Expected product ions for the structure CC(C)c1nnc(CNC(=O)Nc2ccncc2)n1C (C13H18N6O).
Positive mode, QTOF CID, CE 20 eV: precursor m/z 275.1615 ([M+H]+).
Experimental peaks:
(95.0603 236)
(121.0404 240)
(138.1029 251)
(155.1299 1000)
(181.1091 266)
(275.1618 93)
